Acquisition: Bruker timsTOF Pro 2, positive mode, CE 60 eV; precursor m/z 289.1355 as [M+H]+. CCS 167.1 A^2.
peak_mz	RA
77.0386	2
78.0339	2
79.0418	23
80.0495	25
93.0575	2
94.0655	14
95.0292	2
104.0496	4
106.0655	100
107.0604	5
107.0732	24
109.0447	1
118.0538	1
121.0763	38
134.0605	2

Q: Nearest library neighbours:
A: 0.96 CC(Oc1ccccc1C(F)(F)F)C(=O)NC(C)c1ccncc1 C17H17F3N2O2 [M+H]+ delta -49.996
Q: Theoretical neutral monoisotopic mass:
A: 288.1274
Q: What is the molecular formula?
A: C16H17FN2O2
Q: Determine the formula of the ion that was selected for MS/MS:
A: C16H18FN2O2+
Q: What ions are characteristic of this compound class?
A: 77.0386 = phenyl
Q: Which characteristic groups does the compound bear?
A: amide; benzene ring; pyridine; aryl fluoride
Q: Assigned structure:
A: CC(Oc1cccc(F)c1)C(=O)NC(C)c1ccncc1
Q: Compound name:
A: 2-(3-fluorophenoxy)-N-[1-(pyridin-4-yl)ethyl]propanamide
